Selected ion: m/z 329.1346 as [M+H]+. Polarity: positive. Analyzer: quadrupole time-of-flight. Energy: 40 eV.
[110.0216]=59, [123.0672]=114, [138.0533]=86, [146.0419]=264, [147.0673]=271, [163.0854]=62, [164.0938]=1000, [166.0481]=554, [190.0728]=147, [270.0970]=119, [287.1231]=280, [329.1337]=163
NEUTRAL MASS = 328.1259
FORMULA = C13H15F3N6O
FRAGMENTS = 287.1231 C11H14F3N6+, 270.0970 C11H11F3N5+, 166.0481 C6H7F3NO+, 146.0419 C6H6F2NO+, 138.0533 C5H7F3N+
GROUPS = lactam; pyrazole; pyrimidine; trifluoromethyl
NAME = 4-({1,6-dimethyl-1H-pyrazolo[3,4-d]pyrimidin-4-yl}amino)-1-(2,2,2-trifluoroethyl)pyrrolidin-2-one
SMILES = Cc1nc(NC2CC(=O)N(CC(F)(F)F)C2)c2cnn(C)c2n1
